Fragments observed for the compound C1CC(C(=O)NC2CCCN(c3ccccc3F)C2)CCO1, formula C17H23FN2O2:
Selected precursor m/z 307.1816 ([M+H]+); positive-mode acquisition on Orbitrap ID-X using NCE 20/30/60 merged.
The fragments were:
```
- 307.1822:0.52 C17H24FN2O2+
- 206.0976:0.09 C12H13FNO+
- 196.1332:0.21 C11H18NO2+
- 178.1027:1.00 C11H13FN+
- 150.0712:0.14 C9H9FN+
- 136.0556:0.07 C8H7FN+
- 124.0553:0.08 C7H7FN+
- 123.0238:0.25
- 122.0398:0.20 C7H5FN+
- 84.0805:0.10 C5H10N+
- 67.0539:0.09 C5H7+
- 55.0540:0.11 C4H7+
```
